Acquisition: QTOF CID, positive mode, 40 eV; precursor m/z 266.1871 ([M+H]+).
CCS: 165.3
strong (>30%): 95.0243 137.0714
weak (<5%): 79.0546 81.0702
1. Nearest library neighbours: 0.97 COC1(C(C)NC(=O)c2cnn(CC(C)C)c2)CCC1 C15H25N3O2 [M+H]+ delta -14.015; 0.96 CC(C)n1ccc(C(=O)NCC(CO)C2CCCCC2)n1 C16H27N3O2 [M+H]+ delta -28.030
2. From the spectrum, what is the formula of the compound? C14H23N3O2
3. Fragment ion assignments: 137.0714 C7H9N2O+; 95.0243 C4H3N2O+; 81.0702 C6H9+
4. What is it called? N-[1-(1-methoxycyclobutyl)ethyl]-1-(propan-2-yl)-1H-pyrazole-3-carboxamide
5. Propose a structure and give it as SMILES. COC1(C(C)NC(=O)c2ccn(C(C)C)n2)CCC1
